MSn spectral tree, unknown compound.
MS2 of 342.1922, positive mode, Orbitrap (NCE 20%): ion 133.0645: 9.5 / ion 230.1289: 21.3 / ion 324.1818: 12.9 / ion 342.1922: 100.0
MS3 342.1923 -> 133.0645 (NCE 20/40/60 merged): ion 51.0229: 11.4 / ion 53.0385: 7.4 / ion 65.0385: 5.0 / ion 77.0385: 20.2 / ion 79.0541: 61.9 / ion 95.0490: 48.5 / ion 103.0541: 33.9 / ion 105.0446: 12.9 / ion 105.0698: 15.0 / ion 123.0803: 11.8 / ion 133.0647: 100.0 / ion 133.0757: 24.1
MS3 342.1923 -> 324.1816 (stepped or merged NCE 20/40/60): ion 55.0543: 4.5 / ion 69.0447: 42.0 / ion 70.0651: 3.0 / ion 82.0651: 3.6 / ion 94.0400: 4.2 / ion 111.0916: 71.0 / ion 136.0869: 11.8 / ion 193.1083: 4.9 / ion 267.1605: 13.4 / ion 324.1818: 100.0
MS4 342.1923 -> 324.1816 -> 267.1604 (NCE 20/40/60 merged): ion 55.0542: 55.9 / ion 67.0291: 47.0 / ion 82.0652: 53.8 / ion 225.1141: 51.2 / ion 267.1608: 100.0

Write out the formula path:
C18H24N5O2+ -(C9H15N5O)-> C9H9O+
C18H24N5O2+ -(H2O)-> C18H22N5O+
Q: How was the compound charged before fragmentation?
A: [M+H]+
Q: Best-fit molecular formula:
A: C18H23N5O2
Q: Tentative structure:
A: CCc1ccc(C(=O)NCc2nc(OC)nc(N3CCCC3)n2)cc1
